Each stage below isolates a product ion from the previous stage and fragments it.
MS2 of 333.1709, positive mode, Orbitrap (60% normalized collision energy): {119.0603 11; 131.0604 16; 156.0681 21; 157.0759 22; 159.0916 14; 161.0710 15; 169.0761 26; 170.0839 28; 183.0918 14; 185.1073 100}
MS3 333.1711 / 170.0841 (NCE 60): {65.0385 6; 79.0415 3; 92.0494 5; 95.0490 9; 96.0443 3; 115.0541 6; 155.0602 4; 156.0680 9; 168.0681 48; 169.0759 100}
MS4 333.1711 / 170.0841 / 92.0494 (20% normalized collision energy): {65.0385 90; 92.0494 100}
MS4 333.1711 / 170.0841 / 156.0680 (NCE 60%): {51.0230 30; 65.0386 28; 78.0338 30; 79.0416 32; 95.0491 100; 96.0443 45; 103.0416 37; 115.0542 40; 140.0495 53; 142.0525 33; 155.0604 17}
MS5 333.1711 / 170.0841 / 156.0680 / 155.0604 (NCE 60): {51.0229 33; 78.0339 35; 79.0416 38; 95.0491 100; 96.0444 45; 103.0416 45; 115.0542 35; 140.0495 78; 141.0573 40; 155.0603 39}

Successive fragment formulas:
C20H21N4O+, minus C9H11N2O gives C11H10N2+, minus C5H4N gives C6H6N+
C20H21N4O+, minus C9H11N2O gives C11H10N2+, minus CH2 gives C10H8N2+, minus H gives C10H7N2+
ADDUCT	[M+H]+
FORMULA	C20H20N4O
SMILES	Cc1ccc2oc(N3CCC(c4nc5ccccc5[nH]4)CC3)nc2c1
